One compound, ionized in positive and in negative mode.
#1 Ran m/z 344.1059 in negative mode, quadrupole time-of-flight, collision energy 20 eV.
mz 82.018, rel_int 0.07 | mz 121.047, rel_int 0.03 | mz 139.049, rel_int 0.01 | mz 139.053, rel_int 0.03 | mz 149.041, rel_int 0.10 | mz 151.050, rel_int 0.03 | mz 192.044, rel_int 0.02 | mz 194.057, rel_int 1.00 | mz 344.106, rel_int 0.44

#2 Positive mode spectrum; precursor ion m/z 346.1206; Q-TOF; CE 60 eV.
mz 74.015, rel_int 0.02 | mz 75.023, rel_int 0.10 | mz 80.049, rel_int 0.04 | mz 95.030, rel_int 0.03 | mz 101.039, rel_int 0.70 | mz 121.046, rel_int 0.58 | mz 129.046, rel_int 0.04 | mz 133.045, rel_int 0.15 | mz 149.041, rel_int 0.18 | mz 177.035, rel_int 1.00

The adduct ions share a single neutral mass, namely 345.1132 from 344.1059 as [M-H]-; 345.1133 from 346.1206 as [M+H]+.
Formula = C17H16FN3O4
Fragments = from the [M+H]+ precursor, 177.035 C10H6FO2+, 149.041 C9H6FO+, 133.045 C9H6F+, 121.046 C8H6F+, 80.049 C5H6N+
Smiles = Cc1c(C(=O)NC2COCC2Oc2cn[nH]c2)oc2ccc(F)cc12
